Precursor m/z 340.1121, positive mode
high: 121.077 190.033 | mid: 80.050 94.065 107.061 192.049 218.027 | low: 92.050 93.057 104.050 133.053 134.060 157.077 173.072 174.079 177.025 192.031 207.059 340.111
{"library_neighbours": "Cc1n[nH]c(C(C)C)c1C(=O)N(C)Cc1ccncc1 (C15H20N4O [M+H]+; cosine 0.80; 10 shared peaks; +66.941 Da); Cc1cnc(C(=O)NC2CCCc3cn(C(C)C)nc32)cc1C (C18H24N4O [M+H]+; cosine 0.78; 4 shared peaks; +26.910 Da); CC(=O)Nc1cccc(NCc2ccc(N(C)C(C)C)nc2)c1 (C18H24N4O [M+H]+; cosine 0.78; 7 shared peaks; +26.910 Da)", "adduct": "[M+H]+", "neutral_mass": "339.1041", "formula": "C18H17N3O2S", "rdbe": "12", "groups": "amide, methoxy, benzene ring, pyridine, thiazole", "smiles": "COc1ccc(-c2ncc(C(=O)N(C)Cc3ccncc3)s2)cc1", "instrument": "Bruker timsTOF Pro 2", "collision_energy": "40 eV", "ccs": "191.9"}
